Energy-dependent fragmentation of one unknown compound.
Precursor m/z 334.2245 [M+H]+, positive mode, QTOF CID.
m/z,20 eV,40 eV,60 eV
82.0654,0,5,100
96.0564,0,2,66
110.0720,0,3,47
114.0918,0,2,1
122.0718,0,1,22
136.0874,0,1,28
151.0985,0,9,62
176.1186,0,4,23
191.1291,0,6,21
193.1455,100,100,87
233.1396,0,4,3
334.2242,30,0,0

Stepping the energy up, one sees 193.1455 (C10H17N4+) lose its lead to 82.0654 (C5H8N+).
1. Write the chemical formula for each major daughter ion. 193.1455 C10H17N4+, 191.1291 C10H15N4+, 176.1186 C10H14N3+, 151.0985 C7H11N4+, 136.0874 C7H10N3+, 122.0718 C6H8N3+, 110.0720 C5H8N3+, 96.0564 C4H6N3+
2. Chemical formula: C17H27N5O2
3. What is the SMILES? CC(C)(C)C(=O)NCC(=O)N1CCC(c2nncn2C2CC2)CC1
